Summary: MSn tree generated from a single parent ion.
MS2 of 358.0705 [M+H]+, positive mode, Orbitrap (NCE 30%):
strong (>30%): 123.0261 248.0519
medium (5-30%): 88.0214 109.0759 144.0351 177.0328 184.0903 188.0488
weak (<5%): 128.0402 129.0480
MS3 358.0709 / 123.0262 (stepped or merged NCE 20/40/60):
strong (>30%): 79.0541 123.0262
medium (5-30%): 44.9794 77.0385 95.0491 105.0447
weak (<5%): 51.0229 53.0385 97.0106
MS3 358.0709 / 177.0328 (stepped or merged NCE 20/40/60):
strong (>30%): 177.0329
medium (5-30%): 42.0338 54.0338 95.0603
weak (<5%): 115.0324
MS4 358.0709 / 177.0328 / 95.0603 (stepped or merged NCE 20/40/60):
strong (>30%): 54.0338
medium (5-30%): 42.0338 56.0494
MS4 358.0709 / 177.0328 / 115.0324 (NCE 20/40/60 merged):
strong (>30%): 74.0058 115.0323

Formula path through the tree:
C14H20N3O2S3+, minus C7H13N3O2S2 gives C7H7S+
{"formula": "C14H19N3O2S3", "smiles": "c1(C)nc(S(=O)(=O)N2CCSC(c3cccs3)CC2)cn1C"}
